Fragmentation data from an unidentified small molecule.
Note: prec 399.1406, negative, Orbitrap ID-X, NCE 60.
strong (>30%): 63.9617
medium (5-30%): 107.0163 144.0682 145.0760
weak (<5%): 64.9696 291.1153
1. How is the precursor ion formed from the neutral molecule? [M-H]-
2. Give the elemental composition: C18H28N2O4S2
3. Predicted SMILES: C1CCCC(S(=O)(=O)Nc2ccc3c(c2)CCCN3S(=O)(=O)CCC)C1
